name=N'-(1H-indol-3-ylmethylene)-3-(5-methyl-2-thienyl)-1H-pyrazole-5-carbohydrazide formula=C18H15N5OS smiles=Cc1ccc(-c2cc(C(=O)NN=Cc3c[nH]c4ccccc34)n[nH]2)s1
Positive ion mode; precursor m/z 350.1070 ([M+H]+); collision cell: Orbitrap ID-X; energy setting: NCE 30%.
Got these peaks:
low abundance | 233.049 [C10H9N4OS+]
less abundant | 191.027 [C9H7N2OS+] 208.054 [C9H10N3OS+] 350.107 [C18H16N5OS+]
abundant | 143.060 [C9H7N2+] 160.087 [C9H10N3+] 209.038
